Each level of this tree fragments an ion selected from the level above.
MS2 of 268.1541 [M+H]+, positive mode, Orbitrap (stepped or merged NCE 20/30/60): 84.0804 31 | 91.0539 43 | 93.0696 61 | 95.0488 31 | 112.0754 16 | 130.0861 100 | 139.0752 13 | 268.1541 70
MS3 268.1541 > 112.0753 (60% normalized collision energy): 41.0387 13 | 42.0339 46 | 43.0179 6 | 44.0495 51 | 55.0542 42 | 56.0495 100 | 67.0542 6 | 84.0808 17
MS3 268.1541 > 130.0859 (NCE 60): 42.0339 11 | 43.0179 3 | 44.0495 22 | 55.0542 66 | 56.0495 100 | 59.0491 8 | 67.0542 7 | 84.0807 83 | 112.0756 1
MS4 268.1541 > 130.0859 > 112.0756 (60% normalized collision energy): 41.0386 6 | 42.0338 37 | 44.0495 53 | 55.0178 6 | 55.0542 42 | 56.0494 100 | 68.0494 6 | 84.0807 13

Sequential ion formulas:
C14H22NO4+ -(C8H12O3)-> C6H10NO+
C14H22NO4+ -(C8H10O2)-> C6H12NO2+ -(H2O)-> C6H10NO+
Deduce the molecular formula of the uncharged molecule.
C14H21NO4
Putative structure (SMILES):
O=C(O)C1CCCN(C(=O)C2CC23CCOCC3)C1
